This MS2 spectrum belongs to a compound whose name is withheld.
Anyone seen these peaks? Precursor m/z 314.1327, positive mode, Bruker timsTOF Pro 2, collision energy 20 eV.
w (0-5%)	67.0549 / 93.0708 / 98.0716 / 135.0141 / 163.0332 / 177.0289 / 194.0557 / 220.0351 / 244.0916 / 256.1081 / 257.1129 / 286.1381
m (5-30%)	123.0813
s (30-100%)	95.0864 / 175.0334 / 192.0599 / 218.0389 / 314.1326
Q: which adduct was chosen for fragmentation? [M+H]+
What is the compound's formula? C17H19N3OS
Putative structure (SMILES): O=C(NCc1nc(-c2ccccn2)cs1)C(C1CC1)C1CC1
Compound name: 2,2-dicyclopropyl-N-{[4-(pyridin-2-yl)-1,3-thiazol-2-yl]methyl}acetamide
